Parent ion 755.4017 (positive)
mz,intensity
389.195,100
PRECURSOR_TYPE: [2M+Na]+. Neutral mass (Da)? 366.2056. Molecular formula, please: C21H26N4O2. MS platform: Bruker timsTOF Pro 2. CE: 60 eV. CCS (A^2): 255.7.
